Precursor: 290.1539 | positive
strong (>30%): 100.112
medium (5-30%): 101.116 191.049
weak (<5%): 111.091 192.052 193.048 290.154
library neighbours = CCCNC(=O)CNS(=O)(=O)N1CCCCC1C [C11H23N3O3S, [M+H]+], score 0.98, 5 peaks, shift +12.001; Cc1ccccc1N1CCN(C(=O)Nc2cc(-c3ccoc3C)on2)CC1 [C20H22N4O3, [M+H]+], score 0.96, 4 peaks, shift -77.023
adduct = [M+H]+
neutral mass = 289.1460
formula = C12H23N3O3S
smiles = O=C1NCCCCC1NS(=O)(=O)N1CCCCCC1
instrument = Bruker timsTOF Pro 2
collision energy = 20 eV
ccs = 161.3
